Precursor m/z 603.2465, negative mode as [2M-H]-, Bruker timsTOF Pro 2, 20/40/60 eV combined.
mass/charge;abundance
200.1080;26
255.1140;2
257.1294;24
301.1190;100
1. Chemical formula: C16H18N2O4
2. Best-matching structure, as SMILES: O=C(O)CNC(=O)c1ccc(NC(=O)C2CC3(CC3)C2)cc1
